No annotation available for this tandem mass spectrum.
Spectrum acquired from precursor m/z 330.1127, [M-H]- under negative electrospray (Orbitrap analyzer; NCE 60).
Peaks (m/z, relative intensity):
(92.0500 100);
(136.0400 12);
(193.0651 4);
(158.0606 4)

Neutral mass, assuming [M-H]-: 330.1127 + 1.0073 = 331.1200 Da.
5 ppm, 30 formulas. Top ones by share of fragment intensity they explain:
C16H18ClN5O 0.0 ppm, 100%
C15H18N5O2P +0.5 ppm, 100%
C13H21N3O5S -0.7 ppm, 100%
C11H15F2N7O3 -1.4 ppm, 100%
C21H17NO3 -2.6 ppm, 100%
Fragment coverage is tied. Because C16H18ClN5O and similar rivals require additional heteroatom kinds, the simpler C21H17NO3 is chosen (-2.6 ppm; RDBE 14).
Formulas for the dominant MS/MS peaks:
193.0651 C14H9O-, loss of C7H7NO2
158.0606 C10H8NO-, loss of C11H8O2
136.0400 C7H6NO2-, loss of C14H10O
92.0500 C6H6N-, loss of C15H10O3
Which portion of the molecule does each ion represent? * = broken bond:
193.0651 *C(=O)C=C(C)c1ccc2ccccc2c1
158.0606 *C(C)=CC(=O)Nc1ccccc1*
136.0400 *Nc1ccccc1C(=O)O
92.0500 *Nc1ccccc1*
Formula C21H17NO3 - structure CC(=CC(=O)Nc1ccccc1C(=O)O)c1ccc2ccccc2c1.
To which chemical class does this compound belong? Benzene and substituted derivatives / Benzoic acids and derivatives
